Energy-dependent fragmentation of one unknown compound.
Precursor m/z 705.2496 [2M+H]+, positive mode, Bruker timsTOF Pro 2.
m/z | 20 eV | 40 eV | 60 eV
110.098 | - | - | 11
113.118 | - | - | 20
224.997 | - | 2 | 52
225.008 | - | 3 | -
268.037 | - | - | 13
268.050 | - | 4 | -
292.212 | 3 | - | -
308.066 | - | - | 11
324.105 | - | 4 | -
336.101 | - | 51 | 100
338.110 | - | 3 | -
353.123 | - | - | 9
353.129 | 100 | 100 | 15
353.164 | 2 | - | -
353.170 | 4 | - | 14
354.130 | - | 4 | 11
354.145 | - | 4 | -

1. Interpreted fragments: 336.101 C15H18N3O4S+; 113.118 C7H15N+; 110.098 C7H12N+
2. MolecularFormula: C15H20N4O4S
3. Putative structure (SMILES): C1(C)CCCN(S(=O)(=O)c2ccc3[nH]c(=O)[nH]c(=O)c3c2)C1CN
